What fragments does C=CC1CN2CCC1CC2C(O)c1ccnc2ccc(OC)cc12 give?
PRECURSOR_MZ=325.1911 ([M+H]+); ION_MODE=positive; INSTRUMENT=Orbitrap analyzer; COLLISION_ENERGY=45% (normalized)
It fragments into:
M/Z,RelativeIntensity,Ion
67.0540,17,C5H7+
79.0540,53,C6H7+
81.0697,100,C6H9+
160.0755,57,C10H10NO+
172.0756,54,C11H10NO+
173.0834,20,C11H11NO+
184.0756,55,C12H10NO+
186.0912,35,C12H12NO+
198.0911,29,C13H12NO+
253.1331,26,C16H17N2O+
307.1804,34,C20H23N2O+
325.1907,30,C20H25N2O2+
